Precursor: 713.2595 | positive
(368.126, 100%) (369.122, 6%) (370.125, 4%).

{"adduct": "[2M+Na]+", "neutral_mass": "345.1356", "formula": "C17H20ClN5O", "instrument": "Bruker timsTOF Pro 2", "collision_energy": "40 eV", "ccs": "248.8"}
